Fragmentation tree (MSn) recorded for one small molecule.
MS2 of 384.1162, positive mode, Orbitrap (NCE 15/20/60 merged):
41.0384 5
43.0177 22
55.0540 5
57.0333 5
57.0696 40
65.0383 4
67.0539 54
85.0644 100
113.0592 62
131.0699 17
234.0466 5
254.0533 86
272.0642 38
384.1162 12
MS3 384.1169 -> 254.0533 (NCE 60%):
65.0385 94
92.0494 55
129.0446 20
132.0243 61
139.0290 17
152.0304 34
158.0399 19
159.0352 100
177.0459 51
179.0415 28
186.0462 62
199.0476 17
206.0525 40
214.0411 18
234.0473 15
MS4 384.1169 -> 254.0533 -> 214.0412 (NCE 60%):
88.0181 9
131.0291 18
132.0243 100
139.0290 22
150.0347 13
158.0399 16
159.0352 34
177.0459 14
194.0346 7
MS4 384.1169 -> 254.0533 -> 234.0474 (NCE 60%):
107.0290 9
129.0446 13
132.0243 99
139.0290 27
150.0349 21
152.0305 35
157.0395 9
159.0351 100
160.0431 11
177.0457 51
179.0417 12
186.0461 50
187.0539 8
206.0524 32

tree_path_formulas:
C17H17F3N3O4+ -(C6H10O3)-> C11H7F3N3O+ -(F2H2)-> C11H5FN3O+
C17H17F3N3O4+ -(C6H10O3)-> C11H7F3N3O+ -(FH)-> C11H6F2N3O+
What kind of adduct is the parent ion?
[M+H]+
Anyone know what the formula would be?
C17H16F3N3O4
What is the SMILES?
O=C(O)c1cnn(-c2cccc(NC(=O)C3CCCOC3)c2)c1C(F)(F)F
